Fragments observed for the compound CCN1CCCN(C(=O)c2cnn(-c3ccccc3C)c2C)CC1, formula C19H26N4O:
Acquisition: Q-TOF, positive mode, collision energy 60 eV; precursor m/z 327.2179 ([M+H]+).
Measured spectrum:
big peaks | 91.055 [C7H7+], 130.065, 199.087 [C12H11N2O+]
mid-size peaks | 77.038 [C6H5+], 103.055, 118.065, 132.081, 143.074, 144.081, 147.093, 155.061 [C10H7N2+], 156.069 [C10H8N2+], 158.060, 159.068, 170.084 [C11H10N2+], 171.093 [C11H11N2+], 173.074, 184.063 [C11H8N2O+], 197.072 [C12H9N2O+], 198.082
CCS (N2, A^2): 182.8
